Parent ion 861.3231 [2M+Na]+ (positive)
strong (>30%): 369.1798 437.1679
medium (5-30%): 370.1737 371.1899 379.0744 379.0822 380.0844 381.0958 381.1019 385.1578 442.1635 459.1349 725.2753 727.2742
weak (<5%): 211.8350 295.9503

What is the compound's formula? C24H25N3O2S
Identify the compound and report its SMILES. c1(CNC(=O)Cc2csc(-c3ccc(C)cc3C)n2)ccc(N2CCCC2=O)cc1
Which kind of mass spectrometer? Bruker timsTOF Pro 2
CE: stepped 20/40/60 eV
CCS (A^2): 293.3
